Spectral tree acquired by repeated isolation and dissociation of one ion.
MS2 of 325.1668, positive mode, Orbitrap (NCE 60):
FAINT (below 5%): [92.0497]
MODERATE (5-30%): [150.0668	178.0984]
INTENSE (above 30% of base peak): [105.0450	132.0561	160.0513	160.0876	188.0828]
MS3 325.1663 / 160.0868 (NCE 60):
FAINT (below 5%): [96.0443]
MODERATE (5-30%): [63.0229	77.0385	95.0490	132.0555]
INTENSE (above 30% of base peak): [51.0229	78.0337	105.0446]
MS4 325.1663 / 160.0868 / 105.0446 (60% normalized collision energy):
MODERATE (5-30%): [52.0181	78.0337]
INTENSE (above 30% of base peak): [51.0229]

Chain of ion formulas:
C18H21N4O2+, minus C9H11NO2 gives C9H10N3+, minus C3H5N gives C6H5N2+
{"adduct": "[M+H]+", "formula": "C18H20N4O2", "smiles": "CCOc1cccc(NC(=O)c2cc3cnn(CC)c3nc2C)c1"}
